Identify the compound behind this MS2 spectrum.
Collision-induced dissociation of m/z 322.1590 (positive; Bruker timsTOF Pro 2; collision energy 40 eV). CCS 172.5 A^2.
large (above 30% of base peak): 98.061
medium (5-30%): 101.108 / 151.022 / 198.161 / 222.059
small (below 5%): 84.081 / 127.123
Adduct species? [M+H]+
Exact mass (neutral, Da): 321.1511
Fragment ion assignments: 222.059 C11H12NO2S+; 198.161 C10H20N3O+; 151.022 C8H7OS+; 101.108 C5H13N2+; 98.061 C5H8NO+
Molecular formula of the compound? C16H23N3O2S
How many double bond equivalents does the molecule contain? 7
What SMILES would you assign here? CN1CCN(CCNC(=O)C2CSc3ccccc3O2)CC1
Structure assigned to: N-[2-(4-methylpiperazin-1-yl)ethyl]-2,3-dihydro-1,4-benzoxathiine-2-carboxamide
